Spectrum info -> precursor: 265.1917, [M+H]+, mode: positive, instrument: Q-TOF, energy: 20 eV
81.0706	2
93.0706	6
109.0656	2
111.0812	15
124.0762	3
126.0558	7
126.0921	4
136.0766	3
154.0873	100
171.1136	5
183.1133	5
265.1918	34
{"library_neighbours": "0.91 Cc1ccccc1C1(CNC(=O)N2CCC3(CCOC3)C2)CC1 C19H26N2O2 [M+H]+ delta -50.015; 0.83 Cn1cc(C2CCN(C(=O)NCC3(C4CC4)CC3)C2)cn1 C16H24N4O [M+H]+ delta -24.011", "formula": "C15H24N2O2", "fragments": "183.1133 C9H15N2O2+, 171.1136 C8H15N2O2+, 154.0873 C8H12NO2+, 126.0921 C7H12NO+, 126.0558 C6H8NO2+, 124.0762 C7H10NO+, 111.0812 C7H11O+, 93.0706 C7H9+", "smiles": "C1CCC2(C1)CC2NC(=O)N1CCC2(CCOC2)C1", "name": "N-{spiro[2.4]heptan-1-yl}-2-oxa-7-azaspiro[4.4]nonane-7-carboxamide"}
